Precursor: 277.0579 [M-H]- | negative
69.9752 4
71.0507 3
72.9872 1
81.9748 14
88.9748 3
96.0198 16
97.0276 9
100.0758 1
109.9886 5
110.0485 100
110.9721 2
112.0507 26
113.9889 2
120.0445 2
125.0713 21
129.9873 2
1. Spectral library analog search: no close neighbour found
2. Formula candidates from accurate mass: C10H18Cl2F2O2 (-0.1 ppm), C10H16FN2O2PS (-0.9 ppm), C9H12F2N4O2S (+1.0 ppm), C8H17ClF2N2O2S (-5.6 ppm); 42 CHNOPSFCl formulas within 10 ppm
3. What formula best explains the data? C9H12F2N4O2S
4. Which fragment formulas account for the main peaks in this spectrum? 125.0713 C6H9N2O-; 110.0485 C5H6N2O-; 97.0276 C5H5O2-; 69.9752 C2NS-
5. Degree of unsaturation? 5
6. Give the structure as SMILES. CCC1(O)CN(C(=O)Nc2nnc(C(F)F)s2)C1
7. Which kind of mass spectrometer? Bruker timsTOF Pro 2
8. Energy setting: 60 eV
9. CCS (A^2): 160.7
